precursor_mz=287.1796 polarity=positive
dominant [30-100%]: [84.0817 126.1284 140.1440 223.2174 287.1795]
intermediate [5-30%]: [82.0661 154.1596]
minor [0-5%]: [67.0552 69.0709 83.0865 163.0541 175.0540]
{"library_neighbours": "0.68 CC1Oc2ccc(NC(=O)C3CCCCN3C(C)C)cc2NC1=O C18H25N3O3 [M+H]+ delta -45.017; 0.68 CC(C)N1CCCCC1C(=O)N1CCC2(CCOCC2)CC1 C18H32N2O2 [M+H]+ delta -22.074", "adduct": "[M+H]+", "candidate_formulas": "C22H22 (+0.6 ppm), C14H26N2O2S (+2.9 ppm), C11H25ClF2N4 (-4.4 ppm), C16H24F2O2 (-7.4 ppm), C7H23FN8OS (+8.3 ppm); 13 CHNOPSFCl formulas within 10 ppm", "formula": "C14H26N2O2S", "smiles": "C(#N)C(C)(C)CS(=O)(=O)N1CCCC(C(C)(C)C)C1", "name": "3-[(3-tert-butylpiperidin-1-yl)sulfonyl]-2,2-dimethylpropanenitrile", "instrument": "Bruker timsTOF Pro 2", "collision_energy": "stepped 20/40/60 eV", "ccs": "165.9"}
